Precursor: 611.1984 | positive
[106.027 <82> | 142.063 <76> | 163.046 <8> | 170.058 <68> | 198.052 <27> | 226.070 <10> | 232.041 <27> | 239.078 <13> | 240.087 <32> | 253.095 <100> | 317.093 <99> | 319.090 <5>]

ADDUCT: [2M+Na]+
FORMULA: C14H18N2O3S
PRECURSOR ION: C28H36N4NaO6S2+
SMILES: S(C)(=O)CC(NC(=O)C(=O)NC1CC1)c1ccccc1
NAME: N-cyclopropyl-N'-(2-methanesulfinyl-1-phenylethyl)ethanediamide
INSTRUMENT: Bruker timsTOF Pro 2
COLLISION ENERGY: 60 eV
CCS: 242.8
